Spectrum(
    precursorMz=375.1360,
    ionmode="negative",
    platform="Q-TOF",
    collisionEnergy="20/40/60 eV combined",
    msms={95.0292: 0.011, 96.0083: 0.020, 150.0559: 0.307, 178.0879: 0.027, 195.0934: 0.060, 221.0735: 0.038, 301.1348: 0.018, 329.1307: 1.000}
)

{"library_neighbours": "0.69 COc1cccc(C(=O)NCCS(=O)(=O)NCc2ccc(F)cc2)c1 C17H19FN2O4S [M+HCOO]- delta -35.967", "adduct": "[M+HCOO]-", "formula": "C18H19FN2O3", "fragments": "329.1307 C18H18FN2O3-; 221.0735 C11H10FN2O2-; 195.0934 C10H12FN2O-; 150.0559 C8H8NO2-", "smiles": "CC(C(=O)NCc1ccc(F)cc1)N1C(=O)C2CC=CCC2C1=O"}
